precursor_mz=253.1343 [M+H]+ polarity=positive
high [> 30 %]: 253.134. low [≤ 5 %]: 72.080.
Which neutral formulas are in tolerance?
C13H17FN2O2 (-1.5 ppm), C8H18ClFN6 (+1.9 ppm), C15H21ClO (-4.2 ppm); 7 CHNOPSFCl formulas within 5 ppm
Give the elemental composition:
C13H17FN2O2
Resolved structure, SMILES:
N1(c2ccc(C(=O)O)cc2F)CCN(CC)CC1
Instrument:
Orbitrap ID-X
Which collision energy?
NCE 20
